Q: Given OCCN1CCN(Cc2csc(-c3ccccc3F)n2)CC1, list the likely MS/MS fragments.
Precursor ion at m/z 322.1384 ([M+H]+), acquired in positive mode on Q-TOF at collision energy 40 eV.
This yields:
70.9952 (8), 84.0684 (3), 99.0918 (3), 100.0762 (3), 122.0410 (13), 129.1034 (3), 192.0285 (100)
